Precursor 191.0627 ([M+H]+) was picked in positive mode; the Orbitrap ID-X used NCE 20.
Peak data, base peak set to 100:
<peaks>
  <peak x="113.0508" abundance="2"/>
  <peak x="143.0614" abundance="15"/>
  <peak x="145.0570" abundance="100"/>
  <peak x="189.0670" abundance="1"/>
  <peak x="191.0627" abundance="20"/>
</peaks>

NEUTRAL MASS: 190.0554
CANDIDATE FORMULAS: C7H8F2N2O2 (+0.2 ppm), C8H12FO2P (-2.5 ppm), C12H11Cl (+2.6 ppm), C9H12ClFO (-3.4 ppm)
FORMULA: C7H8F2N2O2
SMILES: c1(C(F)F)cc(C)nn1CC(=O)O
